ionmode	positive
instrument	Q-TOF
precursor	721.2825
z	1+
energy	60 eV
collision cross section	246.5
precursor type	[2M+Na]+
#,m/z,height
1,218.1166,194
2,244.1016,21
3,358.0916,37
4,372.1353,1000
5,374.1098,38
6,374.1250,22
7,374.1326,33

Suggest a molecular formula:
C17H23N3O3S
Best-matching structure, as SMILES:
COc1ccc(CCCNC(=O)NCc2nc(C)cs2)cc1OC
